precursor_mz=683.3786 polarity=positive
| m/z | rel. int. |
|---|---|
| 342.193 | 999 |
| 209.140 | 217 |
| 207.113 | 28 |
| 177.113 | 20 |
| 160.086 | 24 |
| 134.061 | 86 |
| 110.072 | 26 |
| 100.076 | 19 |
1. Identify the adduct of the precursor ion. [2M+H]+
2. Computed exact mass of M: 341.1852
3. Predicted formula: C18H23N5O2
4. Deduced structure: COC1CC(c2nc(C3CC3)n[nH]2)N(C(=O)Cc2ccc(C)nc2)C1
5. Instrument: Bruker timsTOF Pro 2
6. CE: stepped 20/40/60 eV
7. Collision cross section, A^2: 258.3
